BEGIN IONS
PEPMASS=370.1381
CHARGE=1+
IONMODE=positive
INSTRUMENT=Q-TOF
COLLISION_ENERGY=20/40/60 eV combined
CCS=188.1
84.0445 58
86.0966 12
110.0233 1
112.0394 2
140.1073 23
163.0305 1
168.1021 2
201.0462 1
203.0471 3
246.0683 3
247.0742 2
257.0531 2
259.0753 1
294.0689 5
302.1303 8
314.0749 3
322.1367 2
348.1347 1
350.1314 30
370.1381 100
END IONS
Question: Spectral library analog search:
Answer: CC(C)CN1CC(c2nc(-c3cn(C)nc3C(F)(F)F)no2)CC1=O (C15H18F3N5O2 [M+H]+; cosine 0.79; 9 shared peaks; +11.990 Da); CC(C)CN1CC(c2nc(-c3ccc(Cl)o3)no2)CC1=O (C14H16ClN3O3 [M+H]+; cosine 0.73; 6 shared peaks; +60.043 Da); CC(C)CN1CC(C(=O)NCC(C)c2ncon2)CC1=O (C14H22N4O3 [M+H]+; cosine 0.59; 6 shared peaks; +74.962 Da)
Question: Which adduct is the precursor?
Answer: [M+H]+
Question: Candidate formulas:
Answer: C17H18F3N3O3 (+2.2 ppm), C15H29ClNO3PS (+3.8 ppm), C11H19F3N7O2P (+5.0 ppm), C17H21ClF5N (+6.9 ppm); 93 CHNOPSFCl formulas within 10 ppm
Question: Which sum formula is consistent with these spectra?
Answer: C17H18F3N3O3
Question: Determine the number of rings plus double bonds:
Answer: 9
Question: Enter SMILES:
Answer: CC(C)CN1CC(c2nc(-c3cc(OC(F)F)ccc3F)no2)CC1=O
Question: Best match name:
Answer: 4-{3-[5-(difluoromethoxy)-2-fluorophenyl]-1,2,4-oxadiazol-5-yl}-1-(2-methylpropyl)pyrrolidin-2-one
